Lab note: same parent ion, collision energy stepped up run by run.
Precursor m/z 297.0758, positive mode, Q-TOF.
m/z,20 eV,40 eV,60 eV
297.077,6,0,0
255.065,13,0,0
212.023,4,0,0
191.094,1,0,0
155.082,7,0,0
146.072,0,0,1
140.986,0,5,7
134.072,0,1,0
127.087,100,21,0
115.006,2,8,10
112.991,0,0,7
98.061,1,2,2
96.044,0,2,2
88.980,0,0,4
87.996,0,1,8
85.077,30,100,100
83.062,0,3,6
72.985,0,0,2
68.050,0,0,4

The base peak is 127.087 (C6H11N2O+) when the collision energy is low and 85.077 (C4H9N2+) when it is high.
Which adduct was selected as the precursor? [M+H]+. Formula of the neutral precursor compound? C12H13ClN4O3. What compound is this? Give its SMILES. c1(-c2noc(C3(N)CCN(C(C)=O)C3)n2)ccc(Cl)o1.
